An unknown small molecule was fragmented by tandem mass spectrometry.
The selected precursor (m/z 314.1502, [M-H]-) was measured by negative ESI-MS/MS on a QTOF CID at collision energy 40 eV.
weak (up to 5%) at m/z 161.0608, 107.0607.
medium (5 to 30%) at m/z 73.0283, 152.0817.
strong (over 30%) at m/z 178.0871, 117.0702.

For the [M-H]- case the neutral comes to 314.1502 + 1.0073 = 315.1575 Da.
31 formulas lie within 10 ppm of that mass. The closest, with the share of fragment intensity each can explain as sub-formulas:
C12H22ClN7O +0.1 ppm, 100%
C11H22N7O2P +0.7 ppm, 100%
C10H18FN9O2 +2.3 ppm, 100%
C17H21N3O3 -2.6 ppm, 100%
C13H17N9O +5.9 ppm, 100%
Coverage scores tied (C17H21N3O3, C13H17N9O); formula set to C17H21N3O3 (-2.6 ppm, RDBE 9).
Annotated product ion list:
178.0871 C10H12NO2-, loss of C7H8N2O
161.0608 C10H9O2-, loss of C7H11N3O
152.0817 C7H10N3O-, loss of C10H10O2
117.0702 C9H9-, loss of C8H11N3O3
73.0283 C3H5O2-, loss of C14H15N3O
Fragments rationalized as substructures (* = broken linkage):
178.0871 *NC(c1ccccc1)C(C)C(=O)O
161.0608 *C(c1ccccc1)C(C)C(=O)O
152.0817 *NC(=O)Cn1nc(C)cc1C
117.0702 *C(C)C(*)c1ccccc1
Spectrum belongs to 3-[2-(3,5-dimethyl-1H-pyrazol-1-yl)acetamido]-2-methyl-3-phenylpropanoic acid (C17H21N3O3); structure given as Cc1cc(C)n(CC(=O)NC(c2ccccc2)C(C)C(=O)O)n1.
